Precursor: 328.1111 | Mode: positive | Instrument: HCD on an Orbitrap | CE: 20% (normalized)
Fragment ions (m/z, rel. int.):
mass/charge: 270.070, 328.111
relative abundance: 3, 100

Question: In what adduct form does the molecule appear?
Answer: [M+H]+
Question: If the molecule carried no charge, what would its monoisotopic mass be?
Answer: 327.1041
Question: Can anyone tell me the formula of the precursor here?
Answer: C17H18N3O2S+
Question: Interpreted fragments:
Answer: 270.070 C14H12N3OS+
Question: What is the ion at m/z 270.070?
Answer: C14H12N3OS+
Question: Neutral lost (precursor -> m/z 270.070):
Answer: C3H6O
Question: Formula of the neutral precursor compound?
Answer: C17H17N3O2S
Question: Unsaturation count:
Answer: 11
Question: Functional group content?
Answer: benzene ring, thiophene, pyrimidine
Question: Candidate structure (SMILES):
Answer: CC1(C)Cc2c(sc3nc(-c4ccccc4)n(N)c(=O)c23)CO1
